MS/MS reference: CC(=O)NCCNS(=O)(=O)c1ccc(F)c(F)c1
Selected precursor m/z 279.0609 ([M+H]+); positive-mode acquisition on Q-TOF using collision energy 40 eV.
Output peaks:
pic 86.061 intensité 10 C4H8NO+
pic 113.021 intensité 100 C6H3F2+
pic 129.015 intensité 2
pic 141.027 intensité 37
pic 160.988 intensité 6 C6H3F2OS+
pic 176.982 intensité 88 C6H3F2O2S+
pic 220.025 intensité 22 C8H8F2NO2S+
